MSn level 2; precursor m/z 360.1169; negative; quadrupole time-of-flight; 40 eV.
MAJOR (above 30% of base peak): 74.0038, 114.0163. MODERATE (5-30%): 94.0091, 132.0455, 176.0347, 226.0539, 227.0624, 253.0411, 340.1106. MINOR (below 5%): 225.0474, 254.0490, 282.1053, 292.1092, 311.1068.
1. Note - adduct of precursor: [M-H]-
2. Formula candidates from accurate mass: C18H17F2N3O3 (+1.0 ppm), C12H19N5O8 (+2.3 ppm), C15H21ClF5NO (+2.8 ppm), C11H20FN9S2 (-7.0 ppm); 87 CHNOPSFCl formulas within 10 ppm
3. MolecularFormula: C18H17F2N3O3
4. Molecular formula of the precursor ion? C18H16F2N3O3-
5. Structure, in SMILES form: Cc1ccc(NC(=O)c2ncc(F)cc2F)cc1C(=O)N1CCOCC1
